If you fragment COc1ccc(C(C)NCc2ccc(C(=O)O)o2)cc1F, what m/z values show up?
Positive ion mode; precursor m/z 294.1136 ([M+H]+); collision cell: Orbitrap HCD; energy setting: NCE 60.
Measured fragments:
138.0475; 100 [C8H7FO+] / 103.0540; 78 [C8H7+] / 153.0710; 69 [C9H10FO+] / 109.0447; 37 [C7H6F+] / 95.0489; 24 / 121.0447; 18 [C8H6F+] / 91.0540; 12 [C7H7+] / 118.0412; 12 [C8H6O+] / 105.0697; 10 [C8H9+] / 110.0525; 9 [C7H7F+] / 123.0603; 9 [C8H8F+] / 137.0398; 8 [C8H6FO+] / 79.0540; 7 [C6H7+] / 133.0648; 7 [C9H9O+] / 125.0397; 6 [C7H6FO+] / 90.0462; 6 [C7H6+]
